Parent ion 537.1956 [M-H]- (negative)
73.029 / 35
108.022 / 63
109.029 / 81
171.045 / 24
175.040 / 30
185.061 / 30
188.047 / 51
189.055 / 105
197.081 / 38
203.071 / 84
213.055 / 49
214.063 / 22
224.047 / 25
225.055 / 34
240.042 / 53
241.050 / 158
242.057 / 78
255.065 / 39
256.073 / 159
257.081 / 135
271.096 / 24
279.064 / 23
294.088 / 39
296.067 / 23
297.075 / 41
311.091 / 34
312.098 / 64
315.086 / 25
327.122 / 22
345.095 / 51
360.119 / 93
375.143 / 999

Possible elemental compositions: C30H38Cl2F2S (-2.0 ppm), C25H35ClF4N2O2S (-2.8 ppm), C23H29ClF6N6 (-3.3 ppm), C26H34O12 (-4.0 ppm); 230 CHNOPSFCl formulas within 5 ppm. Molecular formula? C26H34O12. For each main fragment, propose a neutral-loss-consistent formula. 375.143 C20H23O7-, 360.119 C19H20O7-, 257.081 C15H13O4-, 256.073 C15H12O4-, 242.057 C14H10O4-, 203.071 C12H11O3-, 189.055 C11H9O3-, 109.029 C6H5O2-. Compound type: Lignan glycosides. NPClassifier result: Shikimates and Phenylpropanoids / Lignans / Arylnaphthalene and aryltetralin lignans. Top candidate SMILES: COc1cc2c(cc1O)C(c1ccc(OC3OC(CO)C(O)C(O)C3O)c(OC)c1)C(CO)C(O)(CO)C2. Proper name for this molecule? (+)-Cycloolivil glucoside. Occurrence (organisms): Stereospermum cylindricum. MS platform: Orbitrap ID-X, MSn scans merged into one pseudo-MS2. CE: stepped or merged NCE 20/30/40/60.
